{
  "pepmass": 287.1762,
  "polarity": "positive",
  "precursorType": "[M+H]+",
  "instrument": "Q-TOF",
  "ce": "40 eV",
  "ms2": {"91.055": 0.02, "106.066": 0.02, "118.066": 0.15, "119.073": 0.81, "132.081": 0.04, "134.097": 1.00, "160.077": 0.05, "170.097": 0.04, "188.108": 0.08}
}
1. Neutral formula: C17H22N2O2
2. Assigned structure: C1C(C(=O)NC2CC2C)CC(=O)N1c1ccccc1CC
